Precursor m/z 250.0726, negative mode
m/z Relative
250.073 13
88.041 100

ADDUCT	[M-H]-
FORMULA	C12H13NO5
PRECURSOR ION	C12H12NO5-
FRAGMENTS	88.041 C3H6NO2-
SMILES	O=C(O)CCNC(=O)Cc1ccc2c(c1)OCO2
INSTRUMENT	Bruker timsTOF Pro 2
COLLISION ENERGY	20 eV
CCS	161.7
